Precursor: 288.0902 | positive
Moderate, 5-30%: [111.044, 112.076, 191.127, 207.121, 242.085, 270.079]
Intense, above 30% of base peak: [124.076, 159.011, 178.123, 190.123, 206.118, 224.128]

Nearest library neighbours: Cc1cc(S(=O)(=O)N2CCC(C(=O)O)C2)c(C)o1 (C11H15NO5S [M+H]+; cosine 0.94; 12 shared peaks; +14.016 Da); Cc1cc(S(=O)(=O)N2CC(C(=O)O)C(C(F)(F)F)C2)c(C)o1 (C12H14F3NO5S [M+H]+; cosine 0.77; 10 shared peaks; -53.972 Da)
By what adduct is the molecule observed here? [M+H]+
How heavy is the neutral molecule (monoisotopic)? 287.0827
Possible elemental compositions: C12H17NO5S (+0.6 ppm), C10H20ClFNO3P (-8.4 ppm), C16H17NS2 (+9.3 ppm), C10H11F6N3 (-9.7 ppm); 37 CHNOPSFCl formulas within 10 ppm
Elemental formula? C12H17NO5S
Which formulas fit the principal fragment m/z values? 270.079 C12H16NO4S+, 242.085 C11H16NO3S+, 159.011 C6H7O3S+
Suggested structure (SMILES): Cc1cc(S(=O)(=O)N2CC(C)C(C(=O)O)C2)c(C)o1
Instrument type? Bruker timsTOF Pro 2
Which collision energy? 20 eV
CCS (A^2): 158.5
